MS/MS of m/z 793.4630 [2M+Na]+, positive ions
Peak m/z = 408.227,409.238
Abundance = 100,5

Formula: C22H31N3O3
Fragments: 408.227 C22H31N3NaO3+
Instrument: Bruker timsTOF Pro 2
Collision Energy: 20 eV
Ccs: 272.1
